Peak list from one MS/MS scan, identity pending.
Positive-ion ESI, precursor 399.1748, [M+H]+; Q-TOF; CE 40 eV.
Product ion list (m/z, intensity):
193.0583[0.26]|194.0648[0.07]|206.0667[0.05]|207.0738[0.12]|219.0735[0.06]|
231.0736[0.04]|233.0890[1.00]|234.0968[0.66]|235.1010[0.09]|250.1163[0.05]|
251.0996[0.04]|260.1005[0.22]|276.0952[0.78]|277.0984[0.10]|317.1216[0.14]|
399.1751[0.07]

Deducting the [M+H]+ adduct from the precursor gives 399.1748 - 1.0073 = 398.1675 Da.
Within 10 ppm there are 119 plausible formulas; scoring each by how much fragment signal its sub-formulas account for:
C15H26N8OS2 +1.1 ppm, 100%
C14H28ClFN6O2S +2.1 ppm, 99%
C20H20F2N6O +2.2 ppm, 100%
C14H22N8O6 +3.2 ppm, 95%
The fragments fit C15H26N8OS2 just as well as C20H20F2N6O, but the true formula is C20H20F2N6O (+2.2 ppm, RDBE 13).
Interpretation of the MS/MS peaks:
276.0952 C14H12F2N3O+, loss of C6H9N3
260.1005 C14H12F2N3+, loss of C6H9N3O
234.0968 C13H12F2N2+, loss of C7H9N4O
233.0890 C13H11F2N2+, loss of C7H10N4O
193.0583 C10H7F2N2+, loss of C10H14N4O
Note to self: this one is n1nc(C(=O)NC2CCc3nc(-c4ccc(F)cc4F)cn3C2)cn1C1CCC1, C20H20F2N6O.
